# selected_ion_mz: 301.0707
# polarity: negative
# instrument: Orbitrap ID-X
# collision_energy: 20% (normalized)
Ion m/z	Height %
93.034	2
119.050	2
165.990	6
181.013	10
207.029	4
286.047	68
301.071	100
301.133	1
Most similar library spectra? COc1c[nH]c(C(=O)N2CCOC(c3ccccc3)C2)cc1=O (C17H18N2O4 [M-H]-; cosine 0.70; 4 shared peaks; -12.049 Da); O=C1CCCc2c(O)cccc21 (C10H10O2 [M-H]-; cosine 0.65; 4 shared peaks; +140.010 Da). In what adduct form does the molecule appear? [M-H]-. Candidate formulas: C17H15FO2S (+1.0 ppm), C9H11FN6O5 (+1.6 ppm), C11H21Cl2FN2S (-2.2 ppm), C16H14O6 (-3.5 ppm); 27 CHNOPSFCl formulas within 5 ppm. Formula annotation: C16H14O6. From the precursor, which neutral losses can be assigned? CH3 (a methyl radical) to 286.047. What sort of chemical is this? Flavonoids. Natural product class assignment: Shikimates and Phenylpropanoids; Flavonoids. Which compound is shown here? 6-Methoxynaringenin. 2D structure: COc1c(O)cc2c(c1O)C(=O)CC(c1ccc(O)cc1)O2.
